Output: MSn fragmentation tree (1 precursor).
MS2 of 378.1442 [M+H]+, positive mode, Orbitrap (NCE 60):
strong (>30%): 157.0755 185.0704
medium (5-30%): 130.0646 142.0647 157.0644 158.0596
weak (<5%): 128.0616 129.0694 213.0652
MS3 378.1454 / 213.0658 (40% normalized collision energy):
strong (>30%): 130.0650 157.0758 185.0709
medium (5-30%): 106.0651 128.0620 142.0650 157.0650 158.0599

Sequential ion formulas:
C21H20N3O4+, minus C9H11NO2 gives C12H9N2O2+
1. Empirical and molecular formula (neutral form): C21H19N3O4
2. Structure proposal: O=C(Cn1nc(-c2ccccc2)ccc1=O)NC(Cc1ccccc1)C(=O)O
